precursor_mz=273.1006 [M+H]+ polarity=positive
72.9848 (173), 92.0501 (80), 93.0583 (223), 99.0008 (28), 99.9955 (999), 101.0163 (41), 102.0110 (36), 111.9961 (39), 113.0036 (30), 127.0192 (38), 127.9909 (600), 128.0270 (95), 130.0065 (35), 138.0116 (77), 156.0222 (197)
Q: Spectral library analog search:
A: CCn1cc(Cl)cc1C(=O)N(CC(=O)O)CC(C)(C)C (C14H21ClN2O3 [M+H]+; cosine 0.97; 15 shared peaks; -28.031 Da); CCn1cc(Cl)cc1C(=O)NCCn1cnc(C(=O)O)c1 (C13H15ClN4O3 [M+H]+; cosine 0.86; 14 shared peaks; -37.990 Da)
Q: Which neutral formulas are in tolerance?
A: C12H17ClN2O3 (+2.0 ppm), C10H14ClFN6 (-7.1 ppm), C13H12N4O3 (+8.8 ppm); 29 CHNOPSFCl formulas within 10 ppm
Q: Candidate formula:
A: C12H17ClN2O3
Q: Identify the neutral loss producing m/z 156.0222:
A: C5H11NO2
Q: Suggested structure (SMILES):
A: CCn1cc(Cl)cc1C(=O)NC(C(=O)O)C(C)C
Q: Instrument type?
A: Bruker timsTOF Pro 2
Q: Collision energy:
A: 60 eV
Q: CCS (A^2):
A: 161.7
